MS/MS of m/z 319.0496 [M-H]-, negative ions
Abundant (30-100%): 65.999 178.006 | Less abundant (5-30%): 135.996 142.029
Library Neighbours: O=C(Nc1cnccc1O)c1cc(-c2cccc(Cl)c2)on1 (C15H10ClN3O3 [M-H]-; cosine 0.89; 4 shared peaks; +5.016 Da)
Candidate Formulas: C15H13ClN2O4 (+1.5 ppm), C13H18ClO5P (-3.6 ppm), C9H13F4N2O4P (+6.2 ppm); 89 CHNOPSFCl formulas within 10 ppm
Formula: C15H13ClN2O4
Fragments: 178.006 C9H5ClNO-; 142.029 C9H4NO-; 65.999 C3NO-
Groups: carboxylic acid; amide; benzene ring; pyrrolidine; aryl chloride
Smiles: O=C(O)C1CCN(C(=O)c2cc(-c3cccc(Cl)c3)on2)C1
Name: 1-[5-(3-chlorophenyl)-1,2-oxazole-3-carbonyl]pyrrolidine-3-carboxylic acid
Instrument: Bruker timsTOF Pro 2
Collision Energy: 60 eV
Ccs: 177.2
